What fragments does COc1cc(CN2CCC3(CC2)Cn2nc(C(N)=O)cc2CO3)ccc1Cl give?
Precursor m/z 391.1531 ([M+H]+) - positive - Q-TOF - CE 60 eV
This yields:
strong (>30%): 155.026 [C8H8ClO+] 125.016 [C7H6Cl+]
medium (5-30%): 105.034 [C7H5O+] 112.009 [C6H5Cl+] 91.055 [C7H7+] 89.040 [C7H5+] 77.040 [C6H5+] 140.003
CCS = 204.4
